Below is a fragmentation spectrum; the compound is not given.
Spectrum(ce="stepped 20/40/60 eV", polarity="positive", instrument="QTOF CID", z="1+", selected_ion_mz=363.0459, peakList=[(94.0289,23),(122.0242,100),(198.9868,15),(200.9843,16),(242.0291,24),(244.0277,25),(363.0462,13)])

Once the [M+H]+ adduct is accounted for, M = 363.0459 - 1.0073 = 362.0386 Da.
Elemental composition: C15H15BrN4O2, +2.2 ppm, RDBE 10.
Top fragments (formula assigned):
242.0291 C9H13BrN3+, loss of C6H3NO2
198.9868 C7H8BrN2+, loss of C8H8N2O2
122.0242 C6H4NO2+, loss of C9H12BrN3
94.0289 C5H4NO+, loss of C10H12BrN3O
Substructure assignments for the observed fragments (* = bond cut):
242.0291 *N1CCN(c2ccc(Br)cn2)CC1
122.0242 *C(=O)c1ccc(O)nc1
94.0289 *c1ccc(O)nc1
In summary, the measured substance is O=C(c1ccc(O)nc1)N1CCN(c2ccc(Br)cn2)CC1, of composition C15H15BrN4O2.
